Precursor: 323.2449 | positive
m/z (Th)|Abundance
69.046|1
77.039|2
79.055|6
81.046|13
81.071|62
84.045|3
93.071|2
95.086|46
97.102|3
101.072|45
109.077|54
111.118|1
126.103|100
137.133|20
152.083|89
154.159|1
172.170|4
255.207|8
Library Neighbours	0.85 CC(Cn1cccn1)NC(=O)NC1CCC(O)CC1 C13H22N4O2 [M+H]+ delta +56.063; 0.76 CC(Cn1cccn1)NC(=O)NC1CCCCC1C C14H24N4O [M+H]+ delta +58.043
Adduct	[M+H]+
Formula	C17H30N4O2
Fragments	152.083 C7H10N3O+, 137.133 C10H17+, 126.103 C6H12N3+, 109.077 C6H9N2+, 101.072 C4H9N2O+, 95.086 C7H11+, 81.071 C6H9+, 81.046 C4H5N2+
Smiles	C(C)(C)C(NC(=O)NC(C)Cn1cccn1)C1(CO)CCCC1
Instrument	Bruker timsTOF Pro 2
Collision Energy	40 eV
Ccs	180.9
